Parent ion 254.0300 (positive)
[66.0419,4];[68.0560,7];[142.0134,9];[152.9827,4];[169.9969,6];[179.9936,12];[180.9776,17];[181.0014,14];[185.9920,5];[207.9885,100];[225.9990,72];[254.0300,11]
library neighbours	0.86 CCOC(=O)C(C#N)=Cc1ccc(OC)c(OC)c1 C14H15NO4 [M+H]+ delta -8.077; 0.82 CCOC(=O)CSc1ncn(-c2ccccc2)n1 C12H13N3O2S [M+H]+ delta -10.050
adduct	[M+H]+
formula	C11H11NO2S2
precursor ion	C11H12NO2S2+
fragments	225.9990 C9H8NO2S2+, 207.9885 C9H6NOS2+, 180.9776 C8H5OS2+
smiles	CCOC(=O)c1c(-c2cccs2)csc1N
instrument	Orbitrap ID-X
collision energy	NCE 30%
